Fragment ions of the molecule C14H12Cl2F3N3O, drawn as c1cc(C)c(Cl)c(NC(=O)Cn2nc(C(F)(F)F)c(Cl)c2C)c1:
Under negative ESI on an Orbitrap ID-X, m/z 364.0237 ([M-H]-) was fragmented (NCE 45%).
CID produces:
Ion m/z:
68.995 127.990 140.026 161.023 166.006 182.993 194.993 197.009 222.988 227.051 233.041 364.022
intensity:
5 10 4 7 4 100 2 46 14 3 3 2
